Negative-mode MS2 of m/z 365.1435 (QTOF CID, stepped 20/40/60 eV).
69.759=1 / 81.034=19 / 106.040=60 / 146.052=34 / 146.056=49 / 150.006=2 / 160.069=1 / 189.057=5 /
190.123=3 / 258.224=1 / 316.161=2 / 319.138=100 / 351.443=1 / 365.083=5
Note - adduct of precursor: [M+HCOO]-
Formula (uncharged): C16H18F2N4O
Which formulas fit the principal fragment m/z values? 319.138 C16H17F2N4O-, 146.052 C5H6F2N3-, 106.040 C5H4N3-
Which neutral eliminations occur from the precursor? CH2O2 (formic acid from the adduct) to 319.138
What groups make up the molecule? urea; benzene ring; pyrazole
Structure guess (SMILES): c1cn(CC(F)F)nc1NC(=O)NC1(C)Cc2ccccc2C1
Compound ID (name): 1-[1-(2,2-difluoroethyl)-1H-pyrazol-3-yl]-3-(2-methyl-2,3-dihydro-1H-inden-2-yl)urea
